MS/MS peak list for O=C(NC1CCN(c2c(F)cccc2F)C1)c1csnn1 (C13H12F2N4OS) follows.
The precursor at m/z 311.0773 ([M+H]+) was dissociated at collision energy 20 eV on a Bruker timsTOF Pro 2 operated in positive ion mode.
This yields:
142.033;77 | 142.047;147 | 154.033;113 | 180.063;525 | 182.078;379 | 195.073;133 | 197.089;785 | 199.104;57 | 223.069;107 | 250.091;57 | 283.071;449 | 311.077;999
